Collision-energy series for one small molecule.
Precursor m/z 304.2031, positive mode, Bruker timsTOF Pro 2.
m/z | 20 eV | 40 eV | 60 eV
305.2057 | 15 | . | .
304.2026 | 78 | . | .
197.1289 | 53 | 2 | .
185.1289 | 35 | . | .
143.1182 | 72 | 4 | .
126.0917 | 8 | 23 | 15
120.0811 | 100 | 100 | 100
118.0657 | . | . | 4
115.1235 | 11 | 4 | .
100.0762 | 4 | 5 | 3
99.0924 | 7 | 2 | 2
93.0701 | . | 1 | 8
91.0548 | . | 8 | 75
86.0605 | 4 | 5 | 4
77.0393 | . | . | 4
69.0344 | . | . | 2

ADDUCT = [M+H]+
FRAGMENTS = 197.1289 C10H17N2O2+, 185.1289 C9H17N2O2+, 143.1182 C7H15N2O+, 126.0917 C7H12NO+, 120.0811 C8H10N+, 115.1235 C6H15N2+, 91.0548 C7H7+
FORMULA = C17H25N3O2
SMILES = Cc1ccccc1NCCC(=O)N1CCN(C)C(=O)C1(C)C
